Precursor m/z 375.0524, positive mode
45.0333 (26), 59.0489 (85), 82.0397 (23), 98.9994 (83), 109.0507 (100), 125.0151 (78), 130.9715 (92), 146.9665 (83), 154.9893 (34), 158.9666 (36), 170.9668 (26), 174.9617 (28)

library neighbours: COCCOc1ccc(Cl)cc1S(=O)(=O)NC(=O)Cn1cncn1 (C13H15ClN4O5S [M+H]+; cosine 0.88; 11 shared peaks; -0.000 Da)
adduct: [M+H]+
candidate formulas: C13H15ClN4O5S (-0.1 ppm), C18H15Cl2F3O (-0.2 ppm), C13H21Cl2O6P (-0.4 ppm), C11H19O10PS (+3.9 ppm); 91 CHNOPSFCl formulas within 5 ppm
formula: C13H15ClN4O5S
smiles: n1cc(C(=O)NS(=O)(=O)c2cc(Cl)ccc2OCCOC)n(C)n1
instrument: Orbitrap ID-X
collision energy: 60% (normalized)
